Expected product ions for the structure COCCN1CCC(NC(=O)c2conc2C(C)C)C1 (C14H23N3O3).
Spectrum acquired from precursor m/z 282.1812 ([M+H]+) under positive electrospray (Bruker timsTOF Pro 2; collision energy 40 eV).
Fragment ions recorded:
High (> 30 %): m/z 128.108 [C7H14NO+], 96.081 [C6H10N+], 113.108 [C6H13N2+], 145.134 [C7H17N2O+], 96.009 [C4H2NO2+]
Mid (5–30 %): m/z 70.066 [C4H8N+], 68.014 [C3H2NO+], 139.087 [C7H11N2O+]
Ion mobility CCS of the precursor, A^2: 168.6
